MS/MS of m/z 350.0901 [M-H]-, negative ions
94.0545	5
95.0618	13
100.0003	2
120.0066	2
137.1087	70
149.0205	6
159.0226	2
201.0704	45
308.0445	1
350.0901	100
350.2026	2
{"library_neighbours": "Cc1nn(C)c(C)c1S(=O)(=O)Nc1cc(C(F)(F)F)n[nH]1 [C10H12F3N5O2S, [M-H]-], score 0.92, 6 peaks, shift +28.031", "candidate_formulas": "C11H18ClF4N3O3 (+0.3 ppm), C12H16F3N5O2S (-0.9 ppm), C12H22ClN5OS2 (+5.5 ppm); 91 CHNOPSFCl formulas within 10 ppm", "formula": "C12H16F3N5O2S", "groups": "sulfonamide; pyrazole; trifluoromethyl", "smiles": "c1(S(=O)(=O)Nc2cc(C(F)(F)F)n[nH]2)c(C)nn(C(C)C)c1C", "name": "3,5-dimethyl-1-(propan-2-yl)-N-[3-(trifluoromethyl)-1H-pyrazol-5-yl]-1H-pyrazole-4-sulfonamide", "instrument": "Bruker timsTOF Pro 2", "collision_energy": "stepped 20/40/60 eV", "ccs": "174.5"}
